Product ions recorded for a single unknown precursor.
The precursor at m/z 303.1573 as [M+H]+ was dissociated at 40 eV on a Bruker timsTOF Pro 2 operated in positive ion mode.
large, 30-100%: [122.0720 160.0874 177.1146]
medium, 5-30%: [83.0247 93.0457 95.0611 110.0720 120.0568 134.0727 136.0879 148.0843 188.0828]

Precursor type [M+H]+; M(neutral) = 303.1573 - 1.0073 = 302.1500 Da.
Q: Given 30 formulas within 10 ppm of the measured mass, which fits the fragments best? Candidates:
C11H19FN6O3 -0.8 ppm, 70%
C14H18N6O2 +3.0 ppm, 100%
C9H16F2N10 -9.0 ppm, 91%
m/z 83.0247 -> C3H3N2O+ (from C14H18N6O2); no match within C9H16F2N10.
Most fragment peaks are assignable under C14H18N6O2, so it is kept (+3.0 ppm, RDBE 9).
Fragment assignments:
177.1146 C9H13N4+, loss of C5H6N2O2
160.0874 C9H10N3+, loss of C5H9N3O2
122.0720 C6H8N3+, loss of C8H11N3O2
95.0611 C5H7N2+, loss of C9H12N4O2
83.0247 C3H3N2O+, loss of C11H16N4O
Fragment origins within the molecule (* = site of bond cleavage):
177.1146 *NC1(*)CCN(c2nccnc2C)C1
160.0874 *C1(*)CCN(c2nccnc2C)C1
95.0611 *c1nccnc1C
83.0247 *c1nc(C)no1
Pretty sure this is N-[3-(3-methyl-1,2,4-oxadiazol-5-yl)-1-(3-methylpyrazin-2-yl)pyrrolidin-3-yl]acetamide, C14H18N6O2, SMILES N1(c2nccnc2C)CCC(NC(C)=O)(c2nc(C)no2)C1.
